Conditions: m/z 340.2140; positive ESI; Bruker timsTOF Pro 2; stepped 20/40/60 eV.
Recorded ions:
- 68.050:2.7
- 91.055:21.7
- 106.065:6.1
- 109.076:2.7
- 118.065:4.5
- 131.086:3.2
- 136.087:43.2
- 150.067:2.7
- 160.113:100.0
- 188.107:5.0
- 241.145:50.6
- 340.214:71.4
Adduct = [M+H]+
Fragments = 241.145 C14H17N4+; 188.107 C12H14NO+; 160.113 C11H14N+; 136.087 C7H10N3+; 131.086 C10H11+; 118.065 C8H8N+; 106.065 C7H8N+; 91.055 C7H7+
Formula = C19H25N5O
Rdbe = 10
Groups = amide; secondary amine; benzene ring; pyrrolidine
Name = 2-({2-methyl-5H,6H,7H,8H-[1,2,4]triazolo[1,5-a]pyridin-6-yl}amino)-2-phenyl-1-(pyrrolidin-1-yl)ethan-1-one
Smiles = Cc1nc2n(n1)CC(NC(C(=O)N1CCCC1)c1ccccc1)CC2
